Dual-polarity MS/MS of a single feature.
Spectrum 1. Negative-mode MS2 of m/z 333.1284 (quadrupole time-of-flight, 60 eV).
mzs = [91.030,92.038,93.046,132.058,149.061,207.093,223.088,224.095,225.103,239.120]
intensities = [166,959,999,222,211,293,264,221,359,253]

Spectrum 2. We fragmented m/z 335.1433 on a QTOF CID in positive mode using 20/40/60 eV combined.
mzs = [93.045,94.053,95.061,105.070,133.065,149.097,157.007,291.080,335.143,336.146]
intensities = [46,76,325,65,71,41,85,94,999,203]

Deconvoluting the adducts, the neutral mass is 334.1357 from 333.1284 as [M-H]-, 334.1360 from 335.1433 as [M+H]+.
Question: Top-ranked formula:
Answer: C17H22N2O3S
Question: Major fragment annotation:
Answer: from the [M+H]+ precursor, 291.080 C14H15N2O3S+, 157.007 C5H5N2O2S+, 105.070 C8H9+, 95.061 C5H7N2+, 94.053 C5H6N2+
Question: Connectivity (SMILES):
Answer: CCOc1ccc(C(C)(C)C)cc1S(=O)(=O)Nc1ccncc1
Question: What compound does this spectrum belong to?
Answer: 5-tert-Butyl-2-ethoxy-N-pyridin-4-yl-benzenesulfonamide
